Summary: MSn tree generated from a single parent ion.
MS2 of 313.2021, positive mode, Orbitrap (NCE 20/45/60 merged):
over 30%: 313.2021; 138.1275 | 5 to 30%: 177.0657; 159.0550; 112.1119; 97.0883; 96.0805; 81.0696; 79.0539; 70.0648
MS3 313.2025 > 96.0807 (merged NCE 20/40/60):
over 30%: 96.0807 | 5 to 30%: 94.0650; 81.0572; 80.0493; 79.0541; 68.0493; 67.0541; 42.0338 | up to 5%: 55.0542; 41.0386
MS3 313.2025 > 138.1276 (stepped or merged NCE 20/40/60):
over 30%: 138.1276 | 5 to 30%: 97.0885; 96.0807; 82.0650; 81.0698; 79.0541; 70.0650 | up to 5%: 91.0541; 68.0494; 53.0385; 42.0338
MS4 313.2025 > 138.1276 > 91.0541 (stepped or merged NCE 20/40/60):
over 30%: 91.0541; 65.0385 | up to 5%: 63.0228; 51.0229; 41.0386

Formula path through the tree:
C18H25N4O+ -(C12H15N3O)-> C6H10N+
C18H25N4O+ -(C9H9N3O)-> C9H16N+ -(C2H9N)-> C7H7+
Ionized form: [M+H]+
Determine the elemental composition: C18H24N4O
Enter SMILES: CN1C2CCCC1CC(NC(=O)c1nn(C)c3ccccc13)C2
Name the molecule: exo-Granisetron
